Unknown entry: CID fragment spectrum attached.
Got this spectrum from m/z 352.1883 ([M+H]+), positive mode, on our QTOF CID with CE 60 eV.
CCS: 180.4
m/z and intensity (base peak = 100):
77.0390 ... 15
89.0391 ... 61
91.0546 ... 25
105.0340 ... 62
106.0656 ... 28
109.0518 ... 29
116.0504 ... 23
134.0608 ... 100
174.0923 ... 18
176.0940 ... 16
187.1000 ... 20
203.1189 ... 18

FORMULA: C18H21N7O
GROUPS: amide, primary amine, benzene ring, piperazine, pyrimidine
SMILES: Cc1cc(N2CCN(C(=O)c3ccc(CN)cc3)CC2)n2ncnc2n1
